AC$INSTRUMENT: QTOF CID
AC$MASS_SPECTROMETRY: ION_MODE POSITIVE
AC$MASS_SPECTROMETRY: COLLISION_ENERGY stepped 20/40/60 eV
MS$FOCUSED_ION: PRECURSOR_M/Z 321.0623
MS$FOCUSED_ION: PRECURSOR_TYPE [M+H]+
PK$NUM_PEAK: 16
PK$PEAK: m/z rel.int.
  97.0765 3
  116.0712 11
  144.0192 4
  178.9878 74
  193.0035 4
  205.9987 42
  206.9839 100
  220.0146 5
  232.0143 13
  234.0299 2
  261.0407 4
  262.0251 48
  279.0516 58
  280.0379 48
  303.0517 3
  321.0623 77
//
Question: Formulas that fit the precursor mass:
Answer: C8H10ClFN8O3 (+0.6 ppm), C13H12ClF3N2O2 (+3.4 ppm), C13H15ClF2N2OS (-3.6 ppm), C9H13FN6O2S2 (+7.7 ppm), C7H15F2N4O4PS (+9.5 ppm); 87 CHNOPSFCl formulas within 10 ppm
Question: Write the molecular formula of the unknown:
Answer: C13H12ClF3N2O2
Question: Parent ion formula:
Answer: C13H13ClF3N2O2+
Question: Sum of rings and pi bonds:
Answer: 7
Question: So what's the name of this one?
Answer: N-(1-acetylazetidin-3-yl)-3-chloro-5-(trifluoromethyl)benzamide
Question: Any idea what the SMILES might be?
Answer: CC(=O)N1CC(NC(=O)c2cc(Cl)cc(C(F)(F)F)c2)C1
